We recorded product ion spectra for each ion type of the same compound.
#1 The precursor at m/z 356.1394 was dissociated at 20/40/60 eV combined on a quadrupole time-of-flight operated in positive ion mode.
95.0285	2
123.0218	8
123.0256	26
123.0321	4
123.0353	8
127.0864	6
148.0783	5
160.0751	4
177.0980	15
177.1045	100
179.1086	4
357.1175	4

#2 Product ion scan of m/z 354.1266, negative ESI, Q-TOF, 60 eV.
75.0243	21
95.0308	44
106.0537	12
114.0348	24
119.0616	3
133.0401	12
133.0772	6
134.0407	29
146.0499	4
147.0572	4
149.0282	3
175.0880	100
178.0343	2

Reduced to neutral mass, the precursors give 355.1321 from 356.1394 as [M+H]+, 355.1339 from 354.1266 as [M-H]-.
Formula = C19H18FN3O3
Fragments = from the [M-H]- precursor, 175.0880 C10H11N2O-; 134.0407 C8H5FN-; 114.0348 C8H4N-; 95.0308 C6H4F-; 75.0243 C6H3-
Smiles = O=C(CNC(=O)c1cccc(F)c1)Nc1ccc(N2CCCC2=O)cc1
